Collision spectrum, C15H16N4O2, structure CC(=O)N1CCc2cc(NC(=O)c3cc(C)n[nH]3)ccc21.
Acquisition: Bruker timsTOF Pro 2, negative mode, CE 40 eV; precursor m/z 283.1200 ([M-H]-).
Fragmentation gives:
++ [5-30%]: 131.061 [C8H7N2-],175.086 [C10H11N2O-]
+++ [above 30% of base peak]: 81.045 [C4H5N2-],199.088 [C12H11N2O-],201.068 [C11H9N2O2-],159.056 [C9H7N2O-],157.042 [C9H5N2O-],156.069 [C10H8N2-]
Ion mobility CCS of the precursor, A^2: 197.3
